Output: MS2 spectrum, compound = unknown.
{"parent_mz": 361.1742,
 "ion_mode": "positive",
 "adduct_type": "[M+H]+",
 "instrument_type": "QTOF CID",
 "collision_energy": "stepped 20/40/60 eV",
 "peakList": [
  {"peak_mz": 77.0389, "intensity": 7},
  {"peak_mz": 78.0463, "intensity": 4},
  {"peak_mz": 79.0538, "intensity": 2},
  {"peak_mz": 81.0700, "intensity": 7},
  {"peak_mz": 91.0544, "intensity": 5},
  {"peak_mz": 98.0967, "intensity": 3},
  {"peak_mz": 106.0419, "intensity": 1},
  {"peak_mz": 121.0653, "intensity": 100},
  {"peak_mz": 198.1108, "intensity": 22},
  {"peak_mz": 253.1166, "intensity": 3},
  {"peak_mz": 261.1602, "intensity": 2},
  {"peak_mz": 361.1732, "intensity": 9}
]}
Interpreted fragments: 198.1108 C8H15F3NO+, 121.0653 C8H9O+, 81.0700 C6H9+. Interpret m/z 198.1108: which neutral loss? C9H9NO2. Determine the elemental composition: C17H23F3N2O3. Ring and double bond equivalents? 6. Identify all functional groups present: methoxy; urea; benzene ring; trifluoromethyl. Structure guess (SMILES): COc1ccc(CNC(=O)NC2CCCC(OCC(F)(F)F)C2)cc1.
